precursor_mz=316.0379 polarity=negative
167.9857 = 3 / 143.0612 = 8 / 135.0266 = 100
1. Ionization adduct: [M-H]-
2. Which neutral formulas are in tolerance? C12H10F3N3O2S (+1.9 ppm), C12H13F2N3OS2 (-5.2 ppm), C12H8ClN7O2 (+7.5 ppm); 73 CHNOPSFCl formulas within 10 ppm
3. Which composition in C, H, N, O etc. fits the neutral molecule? C12H10F3N3O2S
4. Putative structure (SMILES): O=C(O)C(Cc1ccccc1)Nc1nc(C(F)(F)F)ns1
5. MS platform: Bruker timsTOF Pro 2
6. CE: 40 eV
7. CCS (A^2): 162.8
